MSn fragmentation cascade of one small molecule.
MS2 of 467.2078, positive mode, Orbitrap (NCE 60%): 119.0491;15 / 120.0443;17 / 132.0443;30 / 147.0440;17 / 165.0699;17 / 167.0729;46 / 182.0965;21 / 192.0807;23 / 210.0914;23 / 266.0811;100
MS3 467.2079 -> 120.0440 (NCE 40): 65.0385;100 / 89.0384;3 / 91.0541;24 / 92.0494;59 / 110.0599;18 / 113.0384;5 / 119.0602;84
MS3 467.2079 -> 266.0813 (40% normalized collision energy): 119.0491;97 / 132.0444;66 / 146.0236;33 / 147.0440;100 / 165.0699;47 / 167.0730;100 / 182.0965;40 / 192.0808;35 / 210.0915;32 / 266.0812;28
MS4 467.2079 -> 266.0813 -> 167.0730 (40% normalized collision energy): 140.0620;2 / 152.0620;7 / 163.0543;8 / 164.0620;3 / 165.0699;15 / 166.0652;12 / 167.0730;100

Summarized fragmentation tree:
C28H27N4O3+ -(C21H21N3O2)-> C7H6NO+
C28H27N4O3+ -(C12H15N3)-> C16H12NO3+ -(C4H3O3)-> C12H9N+
Question: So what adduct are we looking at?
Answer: [M+H]+
Question: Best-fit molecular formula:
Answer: C28H26N4O3
Question: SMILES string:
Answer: O=C(Nc1cccc(C(=O)N2CCC(c3c[nH]c4ncccc34)CC2)c1)C1Cc2ccccc2O1
